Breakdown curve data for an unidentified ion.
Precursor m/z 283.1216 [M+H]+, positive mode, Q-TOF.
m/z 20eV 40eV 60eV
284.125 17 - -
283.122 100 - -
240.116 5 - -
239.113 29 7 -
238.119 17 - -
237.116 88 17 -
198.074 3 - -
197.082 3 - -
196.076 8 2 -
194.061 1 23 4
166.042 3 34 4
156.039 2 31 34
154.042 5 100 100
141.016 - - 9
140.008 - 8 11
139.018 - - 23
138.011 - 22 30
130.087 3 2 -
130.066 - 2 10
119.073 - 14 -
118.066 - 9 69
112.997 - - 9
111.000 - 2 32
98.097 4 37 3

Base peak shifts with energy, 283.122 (C14H20ClN2O2+) first, then 154.042 (C8H9ClN+) at the top of the ramp.
Question: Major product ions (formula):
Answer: 237.116 C13H18ClN2+; 166.042 C9H9ClN+; 154.042 C8H9ClN+; 138.011 C7H5ClN+; 119.073 C8H9N+; 118.066 C8H8N+; 111.000 C6H4Cl+; 98.097 C6H12N+
Question: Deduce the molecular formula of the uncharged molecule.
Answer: C14H19ClN2O2
Question: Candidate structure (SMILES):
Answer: CCC(C(=O)O)N1CCN(c2ccc(Cl)cc2)CC1
